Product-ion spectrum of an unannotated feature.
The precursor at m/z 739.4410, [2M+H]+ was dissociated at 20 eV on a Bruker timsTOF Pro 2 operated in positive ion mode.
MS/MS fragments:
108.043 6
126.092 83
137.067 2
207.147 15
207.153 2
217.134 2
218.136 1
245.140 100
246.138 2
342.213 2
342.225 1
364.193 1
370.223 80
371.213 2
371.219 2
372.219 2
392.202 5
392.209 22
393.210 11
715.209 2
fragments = 370.223 C20H28N5O2+, 245.140 C13H17N4O+, 207.147 C12H19N2O+, 126.092 C7H12NO+, 108.043 C6H6NO+
formula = C20H27N5O2
smiles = C#CCCC1(CCNC(=O)c2ccc(C3CCCCN3C(C)=O)n2C)N=N1
